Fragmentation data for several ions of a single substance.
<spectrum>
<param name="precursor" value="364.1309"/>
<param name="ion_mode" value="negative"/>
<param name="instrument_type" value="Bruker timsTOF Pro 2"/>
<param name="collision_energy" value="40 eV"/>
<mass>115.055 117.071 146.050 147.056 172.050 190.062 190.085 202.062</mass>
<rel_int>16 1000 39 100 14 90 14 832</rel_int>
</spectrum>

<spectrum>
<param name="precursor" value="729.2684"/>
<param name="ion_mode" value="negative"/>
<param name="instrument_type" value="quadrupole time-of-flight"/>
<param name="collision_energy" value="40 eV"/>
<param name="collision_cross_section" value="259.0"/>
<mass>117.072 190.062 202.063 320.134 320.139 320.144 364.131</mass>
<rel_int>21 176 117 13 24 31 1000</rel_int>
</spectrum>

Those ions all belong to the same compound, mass 365.1382 from 364.1309 as [M-H]-; 365.1378 from 729.2684 as [2M-H]-.
formula: C20H19N3O4
fragments: from the [M-H]- precursor, 202.062 C10H8N3O2-, 190.062 C9H8N3O2-, 147.056 C8H7N2O-, 146.050 C8H6N2O-, 117.071 C9H9-
smiles: Cn1c(=O)[nH]c2ccc(C(=O)N3CC(C(=O)O)C(c4ccccc4)C3)cc21
